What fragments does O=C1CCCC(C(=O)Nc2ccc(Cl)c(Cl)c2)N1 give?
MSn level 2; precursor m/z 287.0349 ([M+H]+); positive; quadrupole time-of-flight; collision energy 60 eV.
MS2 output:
ABUNDANT (>30%): m/z 70.0652 [C4H8N+], 98.0602 [C5H8NO+]
LESS ABUNDANT (5-30%): m/z 83.0475, 116.0512, 127.0189, 132.9614
CCS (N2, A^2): 171.0
